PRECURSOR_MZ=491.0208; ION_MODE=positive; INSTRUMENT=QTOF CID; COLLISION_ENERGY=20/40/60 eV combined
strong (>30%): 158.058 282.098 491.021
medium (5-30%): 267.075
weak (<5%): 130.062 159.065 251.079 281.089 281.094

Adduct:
[M+Na]+
So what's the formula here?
C20H18Cl2N2O5S
Structure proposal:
COc1ccccc1N(CC(=O)NCc1ccco1)S(=O)(=O)c1cc(Cl)ccc1Cl
